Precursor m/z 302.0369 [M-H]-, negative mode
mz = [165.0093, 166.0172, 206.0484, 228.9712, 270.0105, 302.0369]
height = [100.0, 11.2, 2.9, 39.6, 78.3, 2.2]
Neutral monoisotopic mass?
303.0444
What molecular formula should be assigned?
C11H14ClN3O3S
What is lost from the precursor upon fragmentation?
CH4O (methanol) to 270.0105
Structure, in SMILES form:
COC(C)CS(=O)(=O)Nc1cc(Cl)cc2cn[nH]c12
Instrument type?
Orbitrap ID-X
Which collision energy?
NCE 30%
